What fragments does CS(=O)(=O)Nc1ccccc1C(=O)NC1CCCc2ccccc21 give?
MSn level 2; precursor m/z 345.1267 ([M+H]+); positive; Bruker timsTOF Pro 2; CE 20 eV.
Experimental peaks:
215.049;142,
200.019;42,
198.023;675 (C8H8NO3S+),
131.086;999 (C10H11+)
CCS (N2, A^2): 180.6
